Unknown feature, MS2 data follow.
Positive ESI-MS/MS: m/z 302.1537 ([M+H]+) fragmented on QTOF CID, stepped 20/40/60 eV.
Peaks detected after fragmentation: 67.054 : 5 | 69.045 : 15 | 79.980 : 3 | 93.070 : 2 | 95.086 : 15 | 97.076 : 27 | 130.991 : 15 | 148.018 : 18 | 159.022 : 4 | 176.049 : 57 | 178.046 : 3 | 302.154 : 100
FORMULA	C13H23N3O3S
SMILES	CCn1cc(S(=O)(=O)NC2CC(C)(OC)C2(C)C)cn1
NAME	1-ethyl-N-(3-methoxy-2,2,3-trimethylcyclobutyl)-1H-pyrazole-4-sulfonamide
